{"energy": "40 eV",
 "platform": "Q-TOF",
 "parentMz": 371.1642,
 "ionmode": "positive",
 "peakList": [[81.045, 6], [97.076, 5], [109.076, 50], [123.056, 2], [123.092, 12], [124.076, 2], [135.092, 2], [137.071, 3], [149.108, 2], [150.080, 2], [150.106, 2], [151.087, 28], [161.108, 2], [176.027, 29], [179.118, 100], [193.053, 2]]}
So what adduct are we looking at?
[M+H]+
Top-ranked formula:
C20H23ClN4O
SMILES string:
CCn1cc(C2OCCCC2NCc2cc(Cl)cc3cccnc23)cn1
What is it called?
(2R,3S)-N-[(6-chloroquinolin-8-yl)methyl]-2-(1-ethyl-1H-pyrazol-4-yl)oxan-3-amine
